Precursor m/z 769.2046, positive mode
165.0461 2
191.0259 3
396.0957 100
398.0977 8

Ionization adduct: [2M+Na]+. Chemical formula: C16H18F3N3O2S. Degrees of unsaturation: 8. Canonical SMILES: Cc1nc(CNC(=O)NC(C)c2ccc(OC(F)(F)F)cc2)c(C)s1. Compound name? 3-[(2,5-dimethyl-1,3-thiazol-4-yl)methyl]-1-[(1S)-1-[4-(trifluoromethoxy)phenyl]ethyl]urea. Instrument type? Bruker timsTOF Pro 2. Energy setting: stepped 20/40/60 eV. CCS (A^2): 259.5.
